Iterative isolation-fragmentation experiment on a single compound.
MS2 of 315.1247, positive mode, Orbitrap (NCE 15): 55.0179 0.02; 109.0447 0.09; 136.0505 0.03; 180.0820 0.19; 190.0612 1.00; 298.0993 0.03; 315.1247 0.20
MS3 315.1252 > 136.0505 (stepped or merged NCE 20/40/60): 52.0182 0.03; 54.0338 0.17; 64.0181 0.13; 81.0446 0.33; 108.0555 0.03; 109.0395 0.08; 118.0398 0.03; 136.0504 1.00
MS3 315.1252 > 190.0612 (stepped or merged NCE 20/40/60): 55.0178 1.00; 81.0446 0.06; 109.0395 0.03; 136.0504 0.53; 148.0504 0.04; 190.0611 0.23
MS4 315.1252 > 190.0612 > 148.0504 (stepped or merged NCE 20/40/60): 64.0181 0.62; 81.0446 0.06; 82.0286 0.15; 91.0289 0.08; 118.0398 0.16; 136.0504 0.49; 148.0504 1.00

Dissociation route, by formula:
C16H16FN4O2+ -(C10H10FNO)-> C6H6N3O+
C16H16FN4O2+ -(C7H8FN)-> C9H8N3O2+ -(C2H2O)-> C7H6N3O+
Adduct:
[M+H]+
Neutral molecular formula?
C16H15FN4O2
So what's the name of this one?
N-[(4-fluorophenyl)methyl]-3-{4-oxo-4H,5H-pyrazolo[1,5-a]pyrazin-5-yl}propanamide
Connectivity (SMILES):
O=C(CCn1ccn2nccc2c1=O)NCc1ccc(F)cc1
